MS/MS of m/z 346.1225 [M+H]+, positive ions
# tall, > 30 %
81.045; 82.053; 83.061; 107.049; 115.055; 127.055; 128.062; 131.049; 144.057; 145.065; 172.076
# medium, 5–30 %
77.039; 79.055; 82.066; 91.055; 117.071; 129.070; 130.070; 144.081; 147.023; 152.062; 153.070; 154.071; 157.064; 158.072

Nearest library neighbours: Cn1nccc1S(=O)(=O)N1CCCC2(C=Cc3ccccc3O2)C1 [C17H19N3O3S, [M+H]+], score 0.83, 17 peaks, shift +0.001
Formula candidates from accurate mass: C17H19N3O3S (+1.5 ppm), C14H17F6NO2 (-3.3 ppm), C14H20F5NOS (-9.7 ppm); 73 CHNOPSFCl formulas within 10 ppm
Neutral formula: C17H19N3O3S
Predicted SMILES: Cn1cnc(S(=O)(=O)N2CCCC3(C=Cc4ccccc4O3)C2)c1
Instrument: Bruker timsTOF Pro 2
Collision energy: 60 eV
CCS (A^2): 175.5
